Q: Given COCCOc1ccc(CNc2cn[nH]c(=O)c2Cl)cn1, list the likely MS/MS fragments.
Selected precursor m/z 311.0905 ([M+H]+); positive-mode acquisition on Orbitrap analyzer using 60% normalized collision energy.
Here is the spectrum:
Peak m/z	Intensity %	annotation
53.0384	12
59.0489	100	C3H7O+
79.0413	4	C5H5N+
80.0491	23	C5H6N+
94.0409	4
107.0362	3
108.0440	85	C6H6NO+
109.0519	5
116.9972	2	C7HO2+
122.0596	3	C7H8NO+
135.0676	15
146.0112	72	C4H5ClN3O+
